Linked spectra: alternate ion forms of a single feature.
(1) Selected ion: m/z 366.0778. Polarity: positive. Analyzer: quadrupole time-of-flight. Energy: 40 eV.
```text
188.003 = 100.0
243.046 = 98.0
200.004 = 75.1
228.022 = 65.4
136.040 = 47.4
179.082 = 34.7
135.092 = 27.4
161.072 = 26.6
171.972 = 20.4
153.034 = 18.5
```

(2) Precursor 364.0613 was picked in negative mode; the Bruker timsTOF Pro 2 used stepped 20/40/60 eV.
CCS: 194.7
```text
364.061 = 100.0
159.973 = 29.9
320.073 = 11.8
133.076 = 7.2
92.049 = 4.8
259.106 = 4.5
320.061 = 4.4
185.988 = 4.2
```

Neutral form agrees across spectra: 365.0705 from 366.0778 as [M+H]+; 365.0686 from 364.0613 as [M-H]-.
Q: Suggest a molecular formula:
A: C17H17Cl2N3O2
Q: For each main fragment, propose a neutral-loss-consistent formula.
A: from the [M+H]+ precursor, 243.046 C11H13Cl2N2+; 200.004 C9H8Cl2N+; 188.003 C8H8Cl2N+; 179.082 C9H11N2O2+; 136.040 C7H6NO2+
Q: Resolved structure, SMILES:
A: O=C(O)c1cccnc1CN1CCN(c2ccc(Cl)cc2Cl)CC1
Q: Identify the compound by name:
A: 2-{[4-(2,4-dichlorophenyl)piperazin-1-yl]methyl}pyridine-3-carboxylic acid
